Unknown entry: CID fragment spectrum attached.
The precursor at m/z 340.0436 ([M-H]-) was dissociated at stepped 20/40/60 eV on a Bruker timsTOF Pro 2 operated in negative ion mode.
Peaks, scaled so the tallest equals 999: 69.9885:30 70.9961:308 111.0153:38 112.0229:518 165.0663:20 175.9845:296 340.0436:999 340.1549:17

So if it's [M-H]-, the molecule itself is 340.0436 + 1.0073 = 341.0509 Da.
104 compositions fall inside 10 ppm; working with C13H15N3O4S2 (+1.4 ppm; RDBE 8).
Sub-formulas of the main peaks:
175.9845 C5H6NO2S2-, loss of C8H8N2O2
112.0229 C5H6NS-, loss of C8H8N2O4S
111.0153 C5H5NS-, loss of C8H9N2O4S
Matched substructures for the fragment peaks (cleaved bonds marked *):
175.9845 *S(=O)(=O)c1sc(C)nc1C
112.0229 *c1sc(C)nc1C
111.0153 *c1sc(C)nc1C
Verdict: Cc1nc(C)c(S(=O)(=O)Nc2c(C)ccc([N+](=O)[O-])c2C)s1 (formula C13H15N3O4S2).
